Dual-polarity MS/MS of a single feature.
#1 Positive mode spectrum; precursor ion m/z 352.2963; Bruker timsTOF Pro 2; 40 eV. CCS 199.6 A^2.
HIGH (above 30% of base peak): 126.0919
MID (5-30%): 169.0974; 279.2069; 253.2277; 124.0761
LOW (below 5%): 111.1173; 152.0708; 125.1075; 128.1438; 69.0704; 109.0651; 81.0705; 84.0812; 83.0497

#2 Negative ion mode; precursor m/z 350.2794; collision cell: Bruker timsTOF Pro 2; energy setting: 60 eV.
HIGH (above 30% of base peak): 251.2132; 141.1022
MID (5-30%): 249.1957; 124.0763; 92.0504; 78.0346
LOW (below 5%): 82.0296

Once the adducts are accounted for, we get 351.2890 from 352.2963 as [M+H]+, 351.2867 from 350.2794 as [M-H]-.
{"formula": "C20H37N3O2", "fragments": "from the [M+H]+ precursor, 279.2069 C16H27N2O2+; 253.2277 C15H29N2O+; 169.0974 C8H13N2O2+; 126.0919 C7H12NO+; 124.0761 C7H10NO+", "smiles": "CC(C)CNC(=O)N1CCCC(CC(=O)NC2CCCCCCC2)C1"}
